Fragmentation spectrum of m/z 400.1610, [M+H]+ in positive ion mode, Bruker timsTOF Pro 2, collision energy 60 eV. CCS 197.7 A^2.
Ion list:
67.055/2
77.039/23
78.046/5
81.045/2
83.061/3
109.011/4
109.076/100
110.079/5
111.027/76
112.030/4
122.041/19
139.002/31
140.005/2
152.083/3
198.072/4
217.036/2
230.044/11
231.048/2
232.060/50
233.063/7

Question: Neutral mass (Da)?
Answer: 399.1529
Question: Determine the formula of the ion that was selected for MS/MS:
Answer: C20H23FN5OS+
Question: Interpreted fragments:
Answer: 232.060 C13H11FNS+, 230.044 C13H9FNS+, 152.083 C7H10N3O+, 109.076 C6H9N2+, 77.039 C6H5+
Question: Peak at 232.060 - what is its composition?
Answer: C13H11FNS+
Question: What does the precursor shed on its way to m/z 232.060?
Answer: C7H12N4O
Question: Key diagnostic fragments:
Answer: 77.039 = phenyl
Question: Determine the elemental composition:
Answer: C20H22FN5OS
Question: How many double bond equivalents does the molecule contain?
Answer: 12
Question: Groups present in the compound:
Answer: urea; benzene ring; imidazole; thiazole; aryl fluoride
Question: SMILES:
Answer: CC(NC(=O)NC1CCCc2nc(-c3ccc(F)cc3)sc21)c1nccn1C
